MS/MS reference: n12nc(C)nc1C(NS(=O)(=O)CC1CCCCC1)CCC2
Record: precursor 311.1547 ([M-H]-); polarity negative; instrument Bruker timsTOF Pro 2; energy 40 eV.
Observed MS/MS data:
m/z 63.9626 21 [O2S-], 82.0418 100 [C3H4N3-], 109.0520 2 [C4H5N4-], 134.0741 5 [C7H8N3-], 161.0646 3 [C7H13O2S-], 176.0742 30 [C7H14NO2S-], 311.1571 35 [C14H23N4O2S-]
Ion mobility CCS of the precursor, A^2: 175.2
